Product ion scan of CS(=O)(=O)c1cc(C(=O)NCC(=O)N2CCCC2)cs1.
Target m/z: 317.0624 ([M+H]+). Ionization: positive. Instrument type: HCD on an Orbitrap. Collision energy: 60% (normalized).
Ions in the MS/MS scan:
strong, > 30 %	188.9671, 72.0804
medium, 5–30 %	163.0863, 109.9818, 84.0804
weak, ≤ 5 %	135.0914, 112.0754, 81.9869, 70.0648, 70.0284, 69.9869, 68.9790
